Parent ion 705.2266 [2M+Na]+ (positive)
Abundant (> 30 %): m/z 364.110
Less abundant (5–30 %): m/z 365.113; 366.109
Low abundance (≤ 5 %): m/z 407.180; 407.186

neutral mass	341.1198
formula	C18H19N3O2S
instrument	Bruker timsTOF Pro 2
collision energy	stepped 20/40/60 eV
ccs	259.6
